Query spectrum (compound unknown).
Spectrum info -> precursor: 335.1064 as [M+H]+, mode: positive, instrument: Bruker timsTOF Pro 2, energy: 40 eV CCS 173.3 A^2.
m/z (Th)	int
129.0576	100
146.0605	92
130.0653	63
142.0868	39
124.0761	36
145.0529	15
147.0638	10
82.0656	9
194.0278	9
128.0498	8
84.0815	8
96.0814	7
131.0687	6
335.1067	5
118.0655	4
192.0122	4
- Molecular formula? C16H18N2O4S
- Substructure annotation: carboxylic acid, sulfonamide, benzene ring, pyridine, piperidine
- Enter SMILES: O=C(O)CC1CCCCN1S(=O)(=O)c1cccc2cnccc12
